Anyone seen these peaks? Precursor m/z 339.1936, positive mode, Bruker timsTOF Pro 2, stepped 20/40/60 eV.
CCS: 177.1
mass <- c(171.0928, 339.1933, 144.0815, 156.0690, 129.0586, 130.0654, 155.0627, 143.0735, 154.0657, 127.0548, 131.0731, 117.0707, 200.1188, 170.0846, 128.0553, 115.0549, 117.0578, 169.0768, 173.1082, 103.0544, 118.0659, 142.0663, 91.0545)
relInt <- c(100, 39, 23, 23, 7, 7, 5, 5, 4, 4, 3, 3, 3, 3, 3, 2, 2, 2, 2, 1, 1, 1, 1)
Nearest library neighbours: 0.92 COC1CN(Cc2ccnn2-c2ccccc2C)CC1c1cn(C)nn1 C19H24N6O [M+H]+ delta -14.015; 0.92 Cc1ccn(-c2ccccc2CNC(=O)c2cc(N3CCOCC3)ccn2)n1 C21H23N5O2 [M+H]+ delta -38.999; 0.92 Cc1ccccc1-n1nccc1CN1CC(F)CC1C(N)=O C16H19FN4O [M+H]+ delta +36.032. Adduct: [M+H]+. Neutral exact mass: 338.1855. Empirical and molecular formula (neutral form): C18H22N6O. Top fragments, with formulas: 200.1188 C12H14N3+, 171.0928 C11H11N2+, 156.0690 C10H8N2+, 155.0627 C10H7N2+, 154.0657 C11H8N+. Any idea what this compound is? 4-[(3S,4S)-4-methoxy-1-{[1-(2-methylphenyl)-1H-pyrazol-5-yl]methyl}pyrrolidin-3-yl]-1H-1,2,3-triazole. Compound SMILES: COC1CN(Cc2ccnn2-c2ccccc2C)CC1c1c[nH]nn1.
